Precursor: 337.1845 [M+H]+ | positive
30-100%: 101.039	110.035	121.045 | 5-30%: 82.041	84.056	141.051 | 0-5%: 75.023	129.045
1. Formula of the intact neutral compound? C17H22F2N4O
2. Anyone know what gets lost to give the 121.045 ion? C9H17FN4O
3. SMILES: C(C)(c1cc(F)ccc1F)N(C)C(=O)Nc1cnn(C(C)(C)C)c1
4. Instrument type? Bruker timsTOF Pro 2
5. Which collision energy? 60 eV
6. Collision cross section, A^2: 186.5
